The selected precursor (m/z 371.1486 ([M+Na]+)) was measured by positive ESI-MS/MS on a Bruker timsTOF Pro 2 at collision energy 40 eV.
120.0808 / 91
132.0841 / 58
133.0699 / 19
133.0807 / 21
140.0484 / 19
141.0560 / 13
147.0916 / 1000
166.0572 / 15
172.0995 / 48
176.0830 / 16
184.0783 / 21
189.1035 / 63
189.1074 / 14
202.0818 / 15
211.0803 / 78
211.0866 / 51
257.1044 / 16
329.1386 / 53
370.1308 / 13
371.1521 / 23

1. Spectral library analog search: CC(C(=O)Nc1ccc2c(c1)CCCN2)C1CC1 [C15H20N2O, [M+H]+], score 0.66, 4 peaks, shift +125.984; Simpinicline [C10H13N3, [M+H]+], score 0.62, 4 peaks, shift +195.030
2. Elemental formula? C20H20N4O2
3. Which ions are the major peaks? 189.1035 C11H13N2O+; 172.0995 C11H12N2+; 147.0916 C9H11N2+; 120.0808 C8H10N+
4. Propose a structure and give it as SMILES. CC(=O)N1CCc2cccc(NCc3nc(-c4cccc(C)c4)no3)c21
5. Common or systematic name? 1-[7-({[3-(3-methylphenyl)-1,2,4-oxadiazol-5-yl]methyl}amino)-2,3-dihydro-1H-indol-1-yl]ethan-1-one
